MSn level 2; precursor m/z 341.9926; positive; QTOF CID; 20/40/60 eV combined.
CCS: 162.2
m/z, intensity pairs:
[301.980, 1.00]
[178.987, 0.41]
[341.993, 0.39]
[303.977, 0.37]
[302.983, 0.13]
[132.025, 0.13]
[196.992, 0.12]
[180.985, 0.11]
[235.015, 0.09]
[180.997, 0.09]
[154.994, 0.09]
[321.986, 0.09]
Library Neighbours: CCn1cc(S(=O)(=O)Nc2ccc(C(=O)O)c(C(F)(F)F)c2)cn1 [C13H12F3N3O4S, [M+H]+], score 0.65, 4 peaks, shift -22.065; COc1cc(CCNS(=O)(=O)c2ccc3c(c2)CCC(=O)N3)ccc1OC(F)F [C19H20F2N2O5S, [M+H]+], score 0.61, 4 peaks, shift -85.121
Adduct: [M+H]+
Formula: C10H7ClF3N3O3S
Precursor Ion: C10H8ClF3N3O3S+
Neutral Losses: FH (hydrogen fluoride) to 321.986
Groups: sulfonamide, benzene ring, trifluoromethyl, aryl chloride
Smiles: c1(NS(=O)(=O)c2ccc(Cl)cc2C(F)(F)F)noc(C)n1
Name: 4-chloro-N-(5-methyl-1,2,4-oxadiazol-3-yl)-2-(trifluoromethyl)benzene-1-sulfonamide
